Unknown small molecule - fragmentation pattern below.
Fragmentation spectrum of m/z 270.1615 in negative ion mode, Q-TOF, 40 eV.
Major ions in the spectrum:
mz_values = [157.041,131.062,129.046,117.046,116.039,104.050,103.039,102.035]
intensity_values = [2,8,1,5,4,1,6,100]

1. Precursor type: [M-H]-
2. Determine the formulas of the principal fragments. 131.062 C8H7N2-, 117.046 C7H5N2-, 116.039 C7H4N2-, 102.035 C7H4N-
3. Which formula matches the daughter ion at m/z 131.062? C8H7N2-
4. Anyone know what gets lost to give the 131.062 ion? C8H13NO
5. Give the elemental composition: C16H21N3O
6. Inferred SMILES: CC1CCCC(NC(=O)CNc2ccc(C#N)cc2)C1
